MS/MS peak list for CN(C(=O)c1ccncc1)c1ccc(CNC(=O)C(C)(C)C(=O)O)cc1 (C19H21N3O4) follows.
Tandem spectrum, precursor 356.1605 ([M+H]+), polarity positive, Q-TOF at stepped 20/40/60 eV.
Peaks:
W, below 5% at m/z 120.082 [C8H10N+].
M, 5-30% at m/z 78.034 [C5H4N+], 106.029 [C6H4NO+], 213.103 [C13H13N2O+].
S, above 30% of base peak at m/z 119.061 [C7H7N2+], 225.103 [C14H13N2O+], 312.171 [C18H22N3O2+].
CCS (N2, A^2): 175.6
